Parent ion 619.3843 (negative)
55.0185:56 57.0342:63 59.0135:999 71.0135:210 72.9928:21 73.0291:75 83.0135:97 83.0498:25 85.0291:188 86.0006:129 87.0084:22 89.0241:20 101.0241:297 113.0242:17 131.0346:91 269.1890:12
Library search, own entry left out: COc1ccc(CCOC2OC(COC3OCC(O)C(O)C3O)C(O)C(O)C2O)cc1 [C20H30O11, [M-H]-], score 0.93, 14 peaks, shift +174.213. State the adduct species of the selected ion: [M-H]-. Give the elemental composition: C35H56O9. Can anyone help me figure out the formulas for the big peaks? 131.0346 C5H7O4-, 101.0241 C4H5O3-, 86.0006 C3H2O3-, 85.0291 C4H5O2-, 83.0135 C4H3O2-, 73.0291 C3H5O2-, 71.0135 C3H3O2-, 59.0135 C2H3O2-. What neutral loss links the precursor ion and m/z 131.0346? C30H48O5. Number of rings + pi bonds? 8. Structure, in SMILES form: CC(=CCCC(C)C1CC(O)C2(C)C3CCC4C(C)(C)C(OC5OCC(O)C(O)C5O)CCC45CC35CC(O)C12C)C(=O)O. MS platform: Orbitrap ID-X. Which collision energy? NCE 60%.
